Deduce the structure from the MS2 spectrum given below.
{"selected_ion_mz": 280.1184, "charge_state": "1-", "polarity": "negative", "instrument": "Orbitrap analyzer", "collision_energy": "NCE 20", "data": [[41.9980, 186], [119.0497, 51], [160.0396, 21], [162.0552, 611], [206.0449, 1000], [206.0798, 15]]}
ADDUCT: [M-H]-
FORMULA: C14H19NO5
SMILES: CC(C)(C)OC(=O)NC(CC(=O)O)c1cccc(O)c1
